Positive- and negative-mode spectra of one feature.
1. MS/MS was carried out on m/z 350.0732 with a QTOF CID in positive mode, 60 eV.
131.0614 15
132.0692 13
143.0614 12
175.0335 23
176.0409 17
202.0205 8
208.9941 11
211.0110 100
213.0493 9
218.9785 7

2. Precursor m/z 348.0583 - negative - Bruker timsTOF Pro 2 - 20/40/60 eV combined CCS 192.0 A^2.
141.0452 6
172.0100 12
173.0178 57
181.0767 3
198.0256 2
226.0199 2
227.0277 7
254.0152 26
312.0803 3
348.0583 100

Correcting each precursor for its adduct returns 349.0659 from 350.0732 as [M+H]+; 349.0656 from 348.0583 as [M-H]-.
1. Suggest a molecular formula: C16H16ClN3O2S
2. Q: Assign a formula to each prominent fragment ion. from the [M+H]+ precursor, 218.9785 C10H4ClN2S+; 211.0110 C9H8ClN2S+; 208.9941 C9H6ClN2S+; 176.0409 C9H8N2S+
3. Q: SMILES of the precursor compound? c1(-c2ncccc2NC(=O)C2CC(=O)N(CC)C2)ccc(Cl)s1
